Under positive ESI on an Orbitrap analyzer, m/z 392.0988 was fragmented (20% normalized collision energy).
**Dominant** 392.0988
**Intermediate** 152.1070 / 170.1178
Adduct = [M]+
Formula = C19H22NO4S2+
Precursor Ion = C19H22NO4S2+
Groups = ester, alcohol, quaternary ammonium, piperidine, morpholine, pyrrolidine, thiophene
Smiles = C[N+]1(C)C2CC(OC(=O)C(O)(c3cccs3)c3cccs3)CC1C1OC12
Name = Tiotropium
